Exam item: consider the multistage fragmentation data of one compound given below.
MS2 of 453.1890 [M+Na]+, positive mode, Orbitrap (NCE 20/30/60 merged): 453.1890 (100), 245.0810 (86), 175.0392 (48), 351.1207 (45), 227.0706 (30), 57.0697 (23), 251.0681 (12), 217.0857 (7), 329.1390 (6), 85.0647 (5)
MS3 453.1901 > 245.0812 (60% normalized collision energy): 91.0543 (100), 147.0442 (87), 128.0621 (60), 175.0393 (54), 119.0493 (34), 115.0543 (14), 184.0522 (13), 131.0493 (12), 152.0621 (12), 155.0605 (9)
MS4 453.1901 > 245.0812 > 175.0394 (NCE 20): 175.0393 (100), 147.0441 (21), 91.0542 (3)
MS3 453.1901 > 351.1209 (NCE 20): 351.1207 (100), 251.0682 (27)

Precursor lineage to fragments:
C24H30NaO7+ -(C10H17NaO3)-> C14H13O4+ -(C4H6O)-> C10H7O3+
C24H30NaO7+ -(C5H10O2)-> C19H20NaO5+
Predicted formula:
C24H30O7
Classification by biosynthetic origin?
Shikimates and Phenylpropanoids / Coumarins
Report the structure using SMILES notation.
CC(C)CC(=O)OC1c2c(ccc3ccc(=O)oc23)OC(C)(C)C1OC(=O)CC(C)C
